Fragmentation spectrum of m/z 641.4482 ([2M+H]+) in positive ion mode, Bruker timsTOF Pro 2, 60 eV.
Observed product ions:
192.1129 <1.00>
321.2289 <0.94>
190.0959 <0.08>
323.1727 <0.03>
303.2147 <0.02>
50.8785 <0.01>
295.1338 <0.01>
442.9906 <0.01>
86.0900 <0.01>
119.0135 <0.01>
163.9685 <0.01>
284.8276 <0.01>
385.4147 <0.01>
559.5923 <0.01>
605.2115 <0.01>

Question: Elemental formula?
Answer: C17H28N4O2
Question: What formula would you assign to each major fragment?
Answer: 321.2289 C17H29N4O2+, 192.1129 C10H14N3O+, 190.0959 C10H12N3O+
Question: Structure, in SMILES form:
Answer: CC1CC(CNC(=O)c2c[nH]c(C3CCN(C)CC3)n2)C(C)O1
